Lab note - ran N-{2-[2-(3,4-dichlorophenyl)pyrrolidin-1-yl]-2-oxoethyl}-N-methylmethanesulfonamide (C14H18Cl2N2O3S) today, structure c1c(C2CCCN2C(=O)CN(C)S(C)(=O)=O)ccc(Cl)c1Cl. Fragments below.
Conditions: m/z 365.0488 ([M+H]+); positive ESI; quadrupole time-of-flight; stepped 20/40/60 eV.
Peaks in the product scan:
122.0278 100 C3H8NO2S+
127.0549 5 C10H7+
128.0628 10 C10H8+
129.0708 27 C10H9+
158.9773 6
163.0315 8 C10H8Cl+
164.0392 19 C5H10NO3S+
167.0487 6 C4H11N2O3S+
179.0493 6
199.0077 21 C10H9Cl2+
244.0302 4 C11H12Cl2NO+
287.0717 5 C13H17Cl2N2O+
322.0070 8 C12H14Cl2NO3S+
365.0493 61 C14H19Cl2N2O3S+
CCS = 179.6
